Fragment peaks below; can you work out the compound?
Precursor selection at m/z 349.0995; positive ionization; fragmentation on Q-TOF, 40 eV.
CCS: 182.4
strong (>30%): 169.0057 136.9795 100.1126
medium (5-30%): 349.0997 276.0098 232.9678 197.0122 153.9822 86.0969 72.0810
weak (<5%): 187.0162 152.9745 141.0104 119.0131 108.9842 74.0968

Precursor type [M+H]+; M(neutral) = 349.0995 - 1.0073 = 348.0922 Da.
Accurate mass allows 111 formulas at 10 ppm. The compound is C14H21ClN2O4S (+3.4 ppm, 5 rings plus double bonds).
Going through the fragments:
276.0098 C10H11ClNO4S+, loss of diethylamine (C4H11N)
232.9678 C8H6ClO4S+, loss of C6H16N2
169.0057 C8H6ClO2+, loss of C6H16N2O2S
153.9822 C7H3ClO2+, loss of C7H19N2O2S
136.9795 C7H2ClO+, loss of C7H20N2O3S
100.1126 C6H14N+, loss of C8H8ClNO4S
86.0969 C5H12N+, loss of C9H10ClNO4S
Structural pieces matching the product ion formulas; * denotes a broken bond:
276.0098 *CCNS(=O)(=O)c1ccc(C(=O)OC)c(Cl)c1
232.9678 *S(=O)(=O)c1ccc(C(=O)OC)c(Cl)c1
169.0057 *c1ccc(C(=O)OC)c(Cl)c1
153.9822 *OC(=O)c1ccc(*)cc1Cl
In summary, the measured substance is CCN(CC)CCNS(=O)(=O)c1ccc(C(=O)OC)c(Cl)c1, of composition C14H21ClN2O4S.
